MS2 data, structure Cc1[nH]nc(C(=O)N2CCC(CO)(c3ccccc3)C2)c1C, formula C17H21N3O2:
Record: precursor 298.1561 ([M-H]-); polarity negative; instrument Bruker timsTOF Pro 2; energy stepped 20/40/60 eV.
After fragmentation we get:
m/z: 268.145 | I: 1.00 "C16H18N3O-"; m/z: 138.067 | I: 0.41 "C6H8N3O-"; m/z: 298.156 | I: 0.05 "C17H20N3O2-"; m/z: 95.062 | I: 0.05 "C5H7N2-"
